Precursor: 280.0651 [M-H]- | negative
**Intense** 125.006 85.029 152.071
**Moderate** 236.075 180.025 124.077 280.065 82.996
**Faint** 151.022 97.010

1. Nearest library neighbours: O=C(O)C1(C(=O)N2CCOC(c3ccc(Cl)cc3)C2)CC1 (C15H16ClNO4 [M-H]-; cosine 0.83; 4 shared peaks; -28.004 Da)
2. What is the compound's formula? C13H15NO4S
3. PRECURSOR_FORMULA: C13H14NO4S-
4. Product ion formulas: 236.075 C12H14NO2S-; 180.025 C9H8O2S-; 152.071 C8H10NO2-; 125.006 C6H5OS-; 85.029 C4H5O2-
5. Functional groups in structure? carboxylic acid, amide, morpholine, thiophene
6. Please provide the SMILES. O=C(O)C1(C(=O)N2CCOC(c3cccs3)C2)CC1
7. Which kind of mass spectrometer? Bruker timsTOF Pro 2
8. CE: 20 eV
9. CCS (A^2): 232.6
